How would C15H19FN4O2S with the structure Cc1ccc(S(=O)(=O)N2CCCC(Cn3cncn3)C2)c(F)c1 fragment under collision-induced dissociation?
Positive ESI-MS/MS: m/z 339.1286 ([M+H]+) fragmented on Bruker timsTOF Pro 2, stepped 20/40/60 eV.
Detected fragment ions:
339.1295:100 173.0076:46 109.0456:28 270.0969:27 216.0499:16 125.0402:14 83.0296:5
CCS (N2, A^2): 174.0
